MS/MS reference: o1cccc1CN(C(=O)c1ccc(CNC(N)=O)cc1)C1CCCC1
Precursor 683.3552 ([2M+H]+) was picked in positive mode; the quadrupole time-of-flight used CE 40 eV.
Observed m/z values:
strong (>30%): 342.181 [C19H24N3O3+] 177.066 [C9H9N2O2+]
medium (5-30%): 160.041 [C9H6NO2+] 274.156 [C15H20N3O2+]
CCS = 257.1
